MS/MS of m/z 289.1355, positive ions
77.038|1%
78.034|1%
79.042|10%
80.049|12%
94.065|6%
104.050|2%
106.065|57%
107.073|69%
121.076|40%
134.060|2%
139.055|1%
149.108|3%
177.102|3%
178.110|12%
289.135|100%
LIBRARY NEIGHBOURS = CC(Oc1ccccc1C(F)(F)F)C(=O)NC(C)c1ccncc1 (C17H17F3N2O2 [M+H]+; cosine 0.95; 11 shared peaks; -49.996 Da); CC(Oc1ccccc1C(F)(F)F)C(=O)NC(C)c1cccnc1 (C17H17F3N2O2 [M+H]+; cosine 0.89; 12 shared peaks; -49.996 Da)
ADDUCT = [M+H]+
FORMULA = C16H17FN2O2
FRAGMENTS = 178.110 C10H14N2O+; 121.076 C7H9N2+; 107.073 C7H9N+; 106.065 C7H8N+; 80.049 C5H6N+
SMILES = CC(Oc1cccc(F)c1)C(=O)NC(C)c1ccncc1
NAME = 2-(3-fluorophenoxy)-N-[1-(pyridin-4-yl)ethyl]propanamide
INSTRUMENT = Bruker timsTOF Pro 2
COLLISION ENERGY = 20/40/60 eV combined
CCS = 167.1
